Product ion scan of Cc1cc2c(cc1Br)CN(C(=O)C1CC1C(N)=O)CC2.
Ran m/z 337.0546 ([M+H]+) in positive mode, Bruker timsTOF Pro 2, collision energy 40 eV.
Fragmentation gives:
strong (>30%): 130.078 [C10H10+] 241.110 [C15H15NO2+]
medium (5-30%): 112.040 [C5H6NO2+] 115.055 [C9H7+] 129.071 [C10H9+] 145.088 [C10H11N+] 147.105 [C10H13N+] 173.084 [C11H11NO+] 182.096 [C13H12N+] 195.105 [C14H13N+] 196.113 [C14H14N+] 198.090 208.996 [C10H10Br+] 212.107 [C14H14NO+] 226.023 [C10H13BrN+] 240.102 [C15H14NO2+] 320.027 [C15H15BrNO2+]
CCS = 173.7
